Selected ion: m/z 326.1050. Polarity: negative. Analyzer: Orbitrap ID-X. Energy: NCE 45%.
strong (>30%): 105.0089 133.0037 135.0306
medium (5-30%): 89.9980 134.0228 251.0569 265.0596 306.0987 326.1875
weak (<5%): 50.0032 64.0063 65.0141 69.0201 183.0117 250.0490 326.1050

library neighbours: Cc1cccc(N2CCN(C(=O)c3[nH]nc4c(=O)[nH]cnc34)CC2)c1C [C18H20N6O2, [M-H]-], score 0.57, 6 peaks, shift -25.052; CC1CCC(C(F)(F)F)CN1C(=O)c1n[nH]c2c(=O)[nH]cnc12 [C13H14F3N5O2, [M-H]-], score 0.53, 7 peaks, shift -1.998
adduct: [M-H]-
neutral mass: 327.1132
formula: C16H14FN5O2
smiles: c1ccc(F)c(CN(C(=O)c2[nH]nc3nc[nH]c(=O)c23)C2CC2)c1
